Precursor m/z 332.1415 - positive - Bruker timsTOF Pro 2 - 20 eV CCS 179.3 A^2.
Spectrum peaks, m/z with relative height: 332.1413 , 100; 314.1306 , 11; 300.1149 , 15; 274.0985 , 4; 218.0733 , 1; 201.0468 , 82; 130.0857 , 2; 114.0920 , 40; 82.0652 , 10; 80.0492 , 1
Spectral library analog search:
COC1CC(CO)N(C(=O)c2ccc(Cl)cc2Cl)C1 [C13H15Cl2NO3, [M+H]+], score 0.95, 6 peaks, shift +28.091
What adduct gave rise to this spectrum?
[M+H]+
Candidate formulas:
C17H18FN3O3 (+3.0 ppm), C9H23ClFN7OS (-4.6 ppm), C12H27ClNO5P (+8.1 ppm); 55 CHNOPSFCl formulas within 10 ppm
Which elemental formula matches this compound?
C17H18FN3O3
Which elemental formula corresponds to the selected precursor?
C17H19FN3O3+
Annotated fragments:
314.1306 C17H17FN3O2+, 300.1149 C16H15FN3O2+, 201.0468 C11H6FN2O+, 114.0920 C6H12NO+, 82.0652 C5H8N+
Which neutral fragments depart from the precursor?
H2O (water) to 314.1306, CH4O (methanol) to 300.1149
Suggested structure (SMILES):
COC1CC(CO)N(C(=O)c2ccc(-c3cncnc3)cc2F)C1
